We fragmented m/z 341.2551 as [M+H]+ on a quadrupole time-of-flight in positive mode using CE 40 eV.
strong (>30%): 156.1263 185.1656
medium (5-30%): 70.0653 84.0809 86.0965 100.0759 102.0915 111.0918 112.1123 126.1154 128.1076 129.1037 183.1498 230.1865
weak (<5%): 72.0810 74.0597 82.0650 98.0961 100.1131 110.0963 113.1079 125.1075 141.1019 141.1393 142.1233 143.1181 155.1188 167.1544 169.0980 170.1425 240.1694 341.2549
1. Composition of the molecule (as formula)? C17H32N4O3
2. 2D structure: CCC1CN(CC(=O)NC2CCCCNC2=O)CCN1CC(C)O
